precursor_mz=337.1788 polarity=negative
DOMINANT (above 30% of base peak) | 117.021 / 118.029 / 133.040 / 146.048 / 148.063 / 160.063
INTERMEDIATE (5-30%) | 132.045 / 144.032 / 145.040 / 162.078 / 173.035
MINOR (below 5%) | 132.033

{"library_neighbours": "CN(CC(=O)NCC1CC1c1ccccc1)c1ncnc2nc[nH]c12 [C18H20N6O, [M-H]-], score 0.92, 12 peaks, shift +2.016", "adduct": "[M-H]-", "formula": "C18H22N6O", "fragments": "148.063 C6H6N5-; 146.048 C6H4N5-; 117.021 C5HN4-", "smiles": "CCC(CNC(=O)CN(C)c1ncnc2nc[nH]c12)c1ccccc1", "instrument": "Bruker timsTOF Pro 2", "collision_energy": "60 eV", "ccs": "176.7"}
